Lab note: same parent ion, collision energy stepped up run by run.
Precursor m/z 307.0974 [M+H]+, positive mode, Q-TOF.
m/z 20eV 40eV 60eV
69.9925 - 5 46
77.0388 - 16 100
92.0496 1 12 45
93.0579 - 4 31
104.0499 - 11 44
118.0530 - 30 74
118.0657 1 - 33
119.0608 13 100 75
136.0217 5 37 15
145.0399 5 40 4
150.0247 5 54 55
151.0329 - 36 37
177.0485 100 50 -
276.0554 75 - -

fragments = 276.0554 C11H10N5O2S+; 77.0388 C6H5+; 69.9925 C2NO2+
formula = C12H14N6O2S
smiles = CNC(=O)NC(=O)C(C)Sc1nnnn1-c1ccccc1
name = 3-methyl-1-{2-[(1-phenyl-1H-1,2,3,4-tetrazol-5-yl)sulfanyl]propanoyl}urea
